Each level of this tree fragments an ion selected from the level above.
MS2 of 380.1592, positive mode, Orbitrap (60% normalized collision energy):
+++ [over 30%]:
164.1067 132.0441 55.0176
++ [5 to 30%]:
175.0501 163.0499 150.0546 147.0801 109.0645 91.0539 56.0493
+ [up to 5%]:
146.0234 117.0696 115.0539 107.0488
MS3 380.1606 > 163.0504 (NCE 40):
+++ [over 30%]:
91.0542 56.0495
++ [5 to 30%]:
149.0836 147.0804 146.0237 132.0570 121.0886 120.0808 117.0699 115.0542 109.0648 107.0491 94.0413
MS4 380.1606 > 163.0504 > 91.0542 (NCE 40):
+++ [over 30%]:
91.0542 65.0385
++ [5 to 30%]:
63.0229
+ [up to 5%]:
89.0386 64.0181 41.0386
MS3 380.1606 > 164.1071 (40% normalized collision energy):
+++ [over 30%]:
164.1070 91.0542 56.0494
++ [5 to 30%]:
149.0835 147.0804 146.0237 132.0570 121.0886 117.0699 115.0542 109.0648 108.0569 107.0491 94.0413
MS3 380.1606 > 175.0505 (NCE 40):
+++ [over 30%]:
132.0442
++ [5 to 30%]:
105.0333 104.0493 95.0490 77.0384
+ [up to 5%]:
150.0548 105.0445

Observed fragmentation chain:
C21H22N3O4+ -(C13H15NO2)-> C8H7N2O2+ -(CN2O2)-> C7H7+
C21H22N3O4+ -(C11H8N2O3)-> C10H14NO+
C21H22N3O4+ -(C12H15NO2)-> C9H7N2O2+
Adduct: [M+H]+
Chemical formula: C21H21N3O4
Structure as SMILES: COc1cccc(C2(NC(=O)CCn3c(=O)[nH]c(=O)c4ccccc43)CC2)c1
